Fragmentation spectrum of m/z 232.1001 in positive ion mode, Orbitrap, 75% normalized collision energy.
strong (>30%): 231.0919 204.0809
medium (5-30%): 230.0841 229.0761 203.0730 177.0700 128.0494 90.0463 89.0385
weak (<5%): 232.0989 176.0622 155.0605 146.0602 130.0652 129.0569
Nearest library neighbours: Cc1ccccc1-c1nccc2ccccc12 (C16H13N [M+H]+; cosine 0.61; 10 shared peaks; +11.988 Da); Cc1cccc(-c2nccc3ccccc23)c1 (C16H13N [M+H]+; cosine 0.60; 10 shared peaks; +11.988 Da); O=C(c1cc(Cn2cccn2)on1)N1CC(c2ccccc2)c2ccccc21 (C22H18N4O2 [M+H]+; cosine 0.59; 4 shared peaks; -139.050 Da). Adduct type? [M]+. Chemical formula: C16H12N2. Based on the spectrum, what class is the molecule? Organoheterocyclic compounds > Indoles and derivatives. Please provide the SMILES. c1ccc2c(-c3c[nH]c4ccccc34)c[nH]c2c1. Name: 1H,1'H-3,3'-biindole.
